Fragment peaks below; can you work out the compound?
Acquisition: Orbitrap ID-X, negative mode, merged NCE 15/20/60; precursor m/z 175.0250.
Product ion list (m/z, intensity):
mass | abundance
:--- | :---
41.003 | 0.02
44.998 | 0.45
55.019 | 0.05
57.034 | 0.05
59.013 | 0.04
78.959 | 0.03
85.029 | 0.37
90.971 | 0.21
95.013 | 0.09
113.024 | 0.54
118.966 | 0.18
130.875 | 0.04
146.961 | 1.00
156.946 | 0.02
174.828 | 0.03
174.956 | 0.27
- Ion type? [M-H]-
- Best-fit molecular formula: C6H8O6
- Enter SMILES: O=CC(O)C1OC(=O)C(O)C1O
- Common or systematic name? D-Glucurono-3,6-lactone
- Which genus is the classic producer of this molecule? Homo
